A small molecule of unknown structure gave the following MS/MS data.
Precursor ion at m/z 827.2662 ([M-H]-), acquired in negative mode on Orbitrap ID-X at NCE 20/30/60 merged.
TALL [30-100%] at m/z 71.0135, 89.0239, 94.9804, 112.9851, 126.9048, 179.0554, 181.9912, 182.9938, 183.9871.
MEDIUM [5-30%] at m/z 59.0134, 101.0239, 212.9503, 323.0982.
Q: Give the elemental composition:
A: C30H52O26
Q: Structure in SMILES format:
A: OCC1OC(OC2(COC3(COC4(COC5(CO)OC(CO)C(O)C5O)OC(CO)C(O)C4O)OC(CO)C(O)C3O)OC(CO)C(O)C2O)C(O)C(O)C1O
Q: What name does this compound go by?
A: 1F-Fructofuranosylnystose
